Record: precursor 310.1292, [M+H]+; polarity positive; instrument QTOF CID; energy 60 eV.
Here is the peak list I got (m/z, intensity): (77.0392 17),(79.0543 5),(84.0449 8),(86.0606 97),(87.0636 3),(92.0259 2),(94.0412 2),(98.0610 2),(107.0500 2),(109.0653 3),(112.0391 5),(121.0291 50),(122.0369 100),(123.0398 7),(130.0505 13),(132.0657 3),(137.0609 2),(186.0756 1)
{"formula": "C15H19NO6", "smiles": "COc1ccccc1OCCC(=O)N1CCOCC1C(=O)O", "name": "4-[3-(2-methoxyphenoxy)propanoyl]morpholine-3-carboxylic acid"}
